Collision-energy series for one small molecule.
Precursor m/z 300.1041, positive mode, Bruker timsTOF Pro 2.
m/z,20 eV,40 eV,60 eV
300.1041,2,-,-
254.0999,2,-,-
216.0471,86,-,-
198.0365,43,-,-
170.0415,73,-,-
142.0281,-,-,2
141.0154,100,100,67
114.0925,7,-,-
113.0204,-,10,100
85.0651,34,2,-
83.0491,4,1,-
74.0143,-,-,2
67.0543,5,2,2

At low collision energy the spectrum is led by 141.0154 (C7H3F2O+); at high energy, 113.0204 (C6H3F2+) takes over.
{"adduct": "[M+H]+", "fragments": "216.0471 C9H8F2NO3+, 198.0365 C9H6F2NO2+, 170.0415 C8H6F2NO+, 141.0154 C7H3F2O+, 113.0204 C6H3F2+, 85.0651 C5H9O+", "formula": "C14H15F2NO4", "smiles": "OC(=O)CN(C(=O)c1cc(F)ccc1F)C1CCOCC1"}
